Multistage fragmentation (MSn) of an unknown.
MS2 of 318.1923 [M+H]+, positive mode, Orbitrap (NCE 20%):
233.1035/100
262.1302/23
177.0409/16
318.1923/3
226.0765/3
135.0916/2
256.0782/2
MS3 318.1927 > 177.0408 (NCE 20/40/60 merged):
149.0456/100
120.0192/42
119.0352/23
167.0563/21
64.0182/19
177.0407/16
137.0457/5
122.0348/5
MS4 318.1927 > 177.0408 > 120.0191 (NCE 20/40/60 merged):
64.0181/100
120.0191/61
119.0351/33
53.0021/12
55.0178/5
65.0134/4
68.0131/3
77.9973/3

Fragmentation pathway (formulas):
C16H24N5O2+ -(C9H19N)-> C7H5N4O2+ -(C2H3NO)-> C5H2N3O+
formula: C16H23N5O2
smiles: CC(C)(C)n1ncc2c(=O)n(CC(=O)NC3CCCC3)cnc21
